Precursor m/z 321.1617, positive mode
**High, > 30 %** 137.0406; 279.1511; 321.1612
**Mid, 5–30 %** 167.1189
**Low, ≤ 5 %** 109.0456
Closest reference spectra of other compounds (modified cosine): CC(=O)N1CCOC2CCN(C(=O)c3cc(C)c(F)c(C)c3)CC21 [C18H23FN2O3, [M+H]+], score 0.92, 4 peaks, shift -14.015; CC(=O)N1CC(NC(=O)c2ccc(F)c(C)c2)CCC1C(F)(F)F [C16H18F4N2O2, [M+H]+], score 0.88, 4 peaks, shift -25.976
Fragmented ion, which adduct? [M+H]+
State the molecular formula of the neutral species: C17H21FN2O3
Annotated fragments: 279.1511 C15H20FN2O2+; 137.0406 C8H6FO+
Losses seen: C2H2O (ketene) to 279.1511
Ring/double-bond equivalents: 8
What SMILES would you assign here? CC(=O)N1CCOC2CCN(C(=O)c3ccc(F)c(C)c3)CC21
Proper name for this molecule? 1-[6-(4-fluoro-3-methylbenzoyl)-octahydro-2H-pyrido[4,3-b][1,4]oxazin-4-yl]ethan-1-one
Instrument: Bruker timsTOF Pro 2
CE: 20 eV
Collision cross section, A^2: 171.1
